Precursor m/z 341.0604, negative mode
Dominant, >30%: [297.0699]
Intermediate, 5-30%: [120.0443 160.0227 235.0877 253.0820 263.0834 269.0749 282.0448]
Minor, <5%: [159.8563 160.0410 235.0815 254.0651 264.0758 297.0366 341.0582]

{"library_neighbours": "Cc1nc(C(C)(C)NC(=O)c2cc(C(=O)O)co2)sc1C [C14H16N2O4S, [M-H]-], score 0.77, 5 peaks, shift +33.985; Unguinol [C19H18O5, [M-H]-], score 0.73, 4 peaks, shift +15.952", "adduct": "[M-H]-", "formula": "C17H14N2O4S", "smiles": "CC(NC(=O)c1cc(C(=O)O)co1)c1nc(-c2ccccc2)cs1", "instrument": "Bruker timsTOF Pro 2", "collision_energy": "20 eV", "ccs": "210.0"}
